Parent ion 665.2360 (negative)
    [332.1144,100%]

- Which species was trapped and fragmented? [2M-H]-
- Molecular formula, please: C17H19NO6
- Instrument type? Bruker timsTOF Pro 2
- Which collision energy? 40 eV
- CCS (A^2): 241.0
